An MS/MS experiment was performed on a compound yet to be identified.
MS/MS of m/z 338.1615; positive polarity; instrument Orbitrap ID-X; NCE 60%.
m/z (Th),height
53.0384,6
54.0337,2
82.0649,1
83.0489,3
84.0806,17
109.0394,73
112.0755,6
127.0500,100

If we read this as [M+H]+, the neutral should be 338.1615 - 1.0073 = 337.1542 Da.
19 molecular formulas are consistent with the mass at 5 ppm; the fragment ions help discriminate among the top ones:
C18H19N5O2 +1.0 ppm, 100%
C15H20FN5O3 -2.4 ppm, 100%
C10H23N7O4S +3.0 ppm, 100%
C16H24N3O3P -3.9 ppm, 100%
C17H24ClN3O2 -4.4 ppm, 100%
Result: C18H19N5O2 (+1.0 ppm, RDBE 12). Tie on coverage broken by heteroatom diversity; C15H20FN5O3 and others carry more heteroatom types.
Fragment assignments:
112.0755 C6H10NO+, loss of C12H10N4O
109.0394 C5H5N2O+, loss of C13H15N3O
84.0806 C5H10N+, loss of C13H10N4O2
53.0384 C4H5+, loss of C14H15N5O2
Proposed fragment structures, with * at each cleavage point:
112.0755 *C(=O)N1CC(*)C(C)C1
109.0394 *C(=O)c1cc(C)[nH]n1
84.0806 *C1CN(*)CC1C
The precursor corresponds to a C18H19N5O2 species with structure Cc1cc(C(=O)N2CC(C)C(c3nc(-c4ccccc4)no3)C2)n[nH]1.
